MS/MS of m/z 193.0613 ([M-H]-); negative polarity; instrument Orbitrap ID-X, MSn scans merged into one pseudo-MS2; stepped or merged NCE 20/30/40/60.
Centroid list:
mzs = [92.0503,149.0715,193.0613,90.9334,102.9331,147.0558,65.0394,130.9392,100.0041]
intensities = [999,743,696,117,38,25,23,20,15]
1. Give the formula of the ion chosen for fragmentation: C9H9N2O3-
2. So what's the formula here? C9H10N2O3
3. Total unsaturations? 6
4. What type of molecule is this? Benzenoids > Benzene and substituted derivatives > Benzoic acids and derivatives
5. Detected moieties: carboxylic acid; amide; aniline nitrogen; benzene ring
6. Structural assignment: Nc1ccc(C(=O)NCC(=O)O)cc1
7. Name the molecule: 4-Aminohippuric acid
